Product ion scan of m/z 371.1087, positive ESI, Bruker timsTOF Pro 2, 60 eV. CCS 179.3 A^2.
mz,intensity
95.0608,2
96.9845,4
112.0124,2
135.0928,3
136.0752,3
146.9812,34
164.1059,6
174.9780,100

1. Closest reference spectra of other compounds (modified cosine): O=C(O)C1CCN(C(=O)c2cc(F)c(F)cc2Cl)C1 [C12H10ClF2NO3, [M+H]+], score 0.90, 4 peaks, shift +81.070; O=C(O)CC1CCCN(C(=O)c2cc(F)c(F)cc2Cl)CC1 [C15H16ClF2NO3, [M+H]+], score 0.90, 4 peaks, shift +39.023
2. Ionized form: [M+H]+
3. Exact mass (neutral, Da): 370.1008
4. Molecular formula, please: C16H17ClF2N4O2
5. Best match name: 1-(2-chloro-4,5-difluorobenzoyl)-2-[3-(methoxymethyl)-1H-1,2,4-triazol-5-yl]piperidine
6. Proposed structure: COCc1n[nH]c(C2CCCCN2C(=O)c2cc(F)c(F)cc2Cl)n1
